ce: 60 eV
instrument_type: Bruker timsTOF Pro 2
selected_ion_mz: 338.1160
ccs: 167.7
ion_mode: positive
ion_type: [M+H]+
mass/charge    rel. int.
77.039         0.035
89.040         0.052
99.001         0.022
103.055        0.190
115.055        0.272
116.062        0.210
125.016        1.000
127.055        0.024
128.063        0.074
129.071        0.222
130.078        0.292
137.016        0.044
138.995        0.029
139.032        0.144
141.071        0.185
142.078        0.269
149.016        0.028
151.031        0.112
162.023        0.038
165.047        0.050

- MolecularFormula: C17H20ClNO4
- Structure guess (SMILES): O=C(O)C1CCN(C(=O)C2(c3ccccc3Cl)CCOCC2)C1
